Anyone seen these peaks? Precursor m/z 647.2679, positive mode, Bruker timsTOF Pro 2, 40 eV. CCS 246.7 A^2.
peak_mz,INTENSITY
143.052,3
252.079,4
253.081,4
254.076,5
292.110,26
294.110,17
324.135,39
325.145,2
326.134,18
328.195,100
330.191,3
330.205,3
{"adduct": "[2M+H]+", "formula": "C17H22ClNO3", "fragments": "324.135 C17H23ClNO3+; 292.110 C16H19ClNO2+; 252.079 C13H15ClNO2+", "smiles": "COCC1(C)CN(C(=O)C2CC2c2cccc(Cl)c2)CCO1"}
